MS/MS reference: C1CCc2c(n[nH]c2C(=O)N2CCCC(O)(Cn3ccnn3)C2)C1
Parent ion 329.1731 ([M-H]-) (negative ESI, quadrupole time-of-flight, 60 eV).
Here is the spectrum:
68.026 / 80 (C2H2N3-) | 91.030 / 26 (C5H3N2-) | 119.062 / 32 (C7H7N2-) | 121.077 / 100 (C7H9N2-) |
149.071 / 17 (C8H9N2O-) | 163.088 / 13 (C9H11N2O-) | 176.084 / 19 (C9H10N3O-) | 246.125 / 33 (C13H16N3O2-)
